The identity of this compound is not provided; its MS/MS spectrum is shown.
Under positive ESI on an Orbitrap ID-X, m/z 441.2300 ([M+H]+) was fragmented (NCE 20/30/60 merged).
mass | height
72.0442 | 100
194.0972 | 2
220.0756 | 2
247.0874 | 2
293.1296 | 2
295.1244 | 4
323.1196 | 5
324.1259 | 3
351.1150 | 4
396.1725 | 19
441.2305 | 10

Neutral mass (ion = [M+H]+): 441.2300 - 1.0073 = 440.2227 Da.
Formula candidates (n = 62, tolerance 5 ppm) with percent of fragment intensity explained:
C16H33FN6O5S +2.3 ppm, 27%
C18H30FN8O2P +3.1 ppm, 25%
C27H28N4O2 +3.4 ppm, 25%
Rather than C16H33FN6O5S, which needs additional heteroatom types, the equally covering C27H28N4O2 is selected (+3.4 ppm, RDBE 16).
Annotated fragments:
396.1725 C25H22N3O2+, loss of dimethylamine or ethylamine (C2H7N)
351.1150 C23H15N2O2+, loss of C4H14N2
323.1196 C22H15N2O+, loss of C5H14N2O
295.1244 C21H15N2+, loss of C6H14N2O2
72.0442 C3H6NO+, loss of C24H23N3O
Structural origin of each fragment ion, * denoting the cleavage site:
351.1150 *Cc1cccc(N=C(c2ccccc2)c2c(O)[nH]c3cc(C(*)=O)ccc23)c1
323.1196 *Cc1cccc(N=C(c2ccccc2)c2c(O)[nH]c3cc(*)ccc23)c1
72.0442 *C(=O)N(C)C
Identified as CN(C)Cc1cccc(N=C(c2ccccc2)c2c(O)[nH]c3cc(C(=O)N(C)C)ccc23)c1 (molecular formula C27H28N4O2).
